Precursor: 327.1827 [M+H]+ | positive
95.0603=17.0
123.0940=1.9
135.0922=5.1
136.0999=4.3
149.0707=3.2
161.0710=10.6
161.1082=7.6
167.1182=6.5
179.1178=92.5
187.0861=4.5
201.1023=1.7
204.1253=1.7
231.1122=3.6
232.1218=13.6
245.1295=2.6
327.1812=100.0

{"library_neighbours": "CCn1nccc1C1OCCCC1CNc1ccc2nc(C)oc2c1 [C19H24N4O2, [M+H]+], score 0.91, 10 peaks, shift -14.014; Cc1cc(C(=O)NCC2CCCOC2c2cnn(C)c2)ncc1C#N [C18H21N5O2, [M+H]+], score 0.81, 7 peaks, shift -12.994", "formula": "C18H22N4O2", "fragments": "232.1218 C13H16N2O2+, 179.1178 C10H15N2O+, 95.0603 C5H7N2+", "smiles": "Cc1nc2ccc(NCC3CCCOC3c3ccnn3C)cc2o1", "instrument": "Bruker timsTOF Pro 2", "collision_energy": "20 eV", "ccs": "184.0"}
